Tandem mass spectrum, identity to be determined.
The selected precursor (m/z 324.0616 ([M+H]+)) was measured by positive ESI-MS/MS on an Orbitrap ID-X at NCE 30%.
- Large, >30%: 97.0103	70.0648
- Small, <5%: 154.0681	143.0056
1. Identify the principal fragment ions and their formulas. 154.0681 C8H12NS+; 97.0103 C5H5S+; 70.0648 C4H8N+
2. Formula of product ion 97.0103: C5H5S+
3. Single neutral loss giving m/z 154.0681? C8H4ClFO
4. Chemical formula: C16H15ClFNOS
5. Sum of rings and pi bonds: 9
6. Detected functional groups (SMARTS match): amide; benzene ring; thiophene; aryl fluoride; aryl chloride
7. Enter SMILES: O=C(Cc1c(F)cccc1Cl)N(Cc1ccsc1)C1CC1
